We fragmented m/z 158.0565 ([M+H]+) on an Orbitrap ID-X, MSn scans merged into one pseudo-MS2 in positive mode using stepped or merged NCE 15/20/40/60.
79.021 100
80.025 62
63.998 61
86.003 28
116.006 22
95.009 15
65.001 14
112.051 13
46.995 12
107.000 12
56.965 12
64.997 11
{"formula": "C5H7N3O3", "smiles": "Cn1cnn(CC(=O)O)c1=O", "name": "2-(4-methyl-5-oxo-4,5-dihydro-1H-1,2,4-triazol-1-yl)acetic acid"}
